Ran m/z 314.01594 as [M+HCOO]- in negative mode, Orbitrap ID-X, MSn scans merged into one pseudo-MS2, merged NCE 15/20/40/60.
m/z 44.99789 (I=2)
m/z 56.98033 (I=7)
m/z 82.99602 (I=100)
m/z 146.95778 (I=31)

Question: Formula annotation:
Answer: C11H11NO3S2
Question: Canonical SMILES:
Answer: c1cc(N(C)S(=O)(=O)c2cccs2)ccc1O
